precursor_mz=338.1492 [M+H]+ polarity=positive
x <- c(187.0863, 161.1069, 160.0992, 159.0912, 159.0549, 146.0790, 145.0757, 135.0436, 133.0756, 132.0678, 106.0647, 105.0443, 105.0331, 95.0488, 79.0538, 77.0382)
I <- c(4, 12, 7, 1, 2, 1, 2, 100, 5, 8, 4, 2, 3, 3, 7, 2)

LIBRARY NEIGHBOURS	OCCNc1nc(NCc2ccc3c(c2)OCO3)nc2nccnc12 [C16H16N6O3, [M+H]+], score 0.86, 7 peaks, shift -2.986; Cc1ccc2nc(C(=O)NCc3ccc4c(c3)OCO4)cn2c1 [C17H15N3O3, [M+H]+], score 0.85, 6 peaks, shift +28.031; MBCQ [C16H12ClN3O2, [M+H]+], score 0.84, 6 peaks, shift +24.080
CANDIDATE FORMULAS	C11H20F5N3O3 (-1.7 ppm), C19H19N3O3 (-2.1 ppm), C12H19N9OS (-4.2 ppm); 25 CHNOPSFCl formulas within 5 ppm
FORMULA	C19H19N3O3
FRAGMENTS	161.1069 C10H13N2+; 135.0436 C8H7O2+; 132.0678 C8H8N2+
DIAGNOSTIC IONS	135.0436 = methylenedioxybenzyl or methoxybenzoyl
GROUPS	urea; benzene ring; indole
SMILES	CCn1cc(NC(=O)NCc2ccc3c(c2)OCO3)c2ccccc21
INSTRUMENT	Orbitrap ID-X
COLLISION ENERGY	60% (normalized)
